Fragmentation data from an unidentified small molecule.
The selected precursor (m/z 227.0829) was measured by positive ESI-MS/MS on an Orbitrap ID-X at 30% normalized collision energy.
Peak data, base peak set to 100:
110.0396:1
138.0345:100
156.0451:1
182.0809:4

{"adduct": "[M+H]+", "formula": "C10H11FN2O3", "smiles": "CCNC(=O)Nc1cccc(F)c1C(=O)O"}
